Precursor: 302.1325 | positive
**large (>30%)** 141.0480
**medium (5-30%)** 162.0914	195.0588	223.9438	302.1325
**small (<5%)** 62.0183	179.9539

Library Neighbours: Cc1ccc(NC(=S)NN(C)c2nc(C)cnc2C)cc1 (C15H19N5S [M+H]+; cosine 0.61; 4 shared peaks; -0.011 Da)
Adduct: [M+H]+
Formula: C16H19N3OS
Fragments: 195.0588 C9H11N2OS+, 162.0914 C10H12NO+, 141.0480 C6H9N2S+, 62.0183 C2H6S+
Smiles: Cc1cccc(NC(=O)CCSc2nc(C)cc(C)n2)c1
Instrument: Orbitrap ID-X
Collision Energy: NCE 20
